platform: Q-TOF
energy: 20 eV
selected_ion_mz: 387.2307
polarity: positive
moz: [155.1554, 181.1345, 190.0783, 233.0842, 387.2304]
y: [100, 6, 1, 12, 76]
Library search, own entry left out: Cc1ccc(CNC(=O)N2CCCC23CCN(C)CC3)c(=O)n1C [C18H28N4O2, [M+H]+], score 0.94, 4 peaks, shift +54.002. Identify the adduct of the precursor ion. [M+H]+. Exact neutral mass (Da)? 386.2230. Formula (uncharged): C20H27FN6O. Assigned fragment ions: 233.0842 C11H10FN4O+; 181.1345 C10H17N2O+; 155.1554 C9H19N2+. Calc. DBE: 10. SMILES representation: CN1CCCC2(CCN(C(=O)NCc3ncn(Cc4cccc(F)c4)n3)C2)C1.
